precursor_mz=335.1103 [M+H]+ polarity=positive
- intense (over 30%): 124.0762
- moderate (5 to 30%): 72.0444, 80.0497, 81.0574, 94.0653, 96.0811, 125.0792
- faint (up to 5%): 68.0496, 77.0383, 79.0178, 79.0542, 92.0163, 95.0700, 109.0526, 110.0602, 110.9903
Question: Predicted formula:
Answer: C13H22N2O4S2
Question: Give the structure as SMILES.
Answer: CC(C)N(C)C(=O)CSCc1ccc(S(=O)(=O)N(C)C)o1
Question: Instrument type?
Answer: Bruker timsTOF Pro 2
Question: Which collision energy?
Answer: 60 eV
Question: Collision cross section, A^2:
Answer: 168.2
